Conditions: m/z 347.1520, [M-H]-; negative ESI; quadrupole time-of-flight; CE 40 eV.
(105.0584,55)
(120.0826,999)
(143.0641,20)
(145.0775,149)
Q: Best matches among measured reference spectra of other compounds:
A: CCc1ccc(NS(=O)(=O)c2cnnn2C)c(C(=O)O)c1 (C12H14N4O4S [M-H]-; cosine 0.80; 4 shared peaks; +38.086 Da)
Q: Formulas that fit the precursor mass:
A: C20H20N4O2 (+1.9 ppm), C18H25N2O3P (-2.9 ppm), C19H24O6 (+5.7 ppm), C15H18F2N8 (-8.5 ppm); 63 CHNOPSFCl formulas within 10 ppm
Q: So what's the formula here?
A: C20H20N4O2
Q: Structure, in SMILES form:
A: CCc1cccc(NC(=O)C(=O)NCc2cccc(-n3cccn3)c2)c1
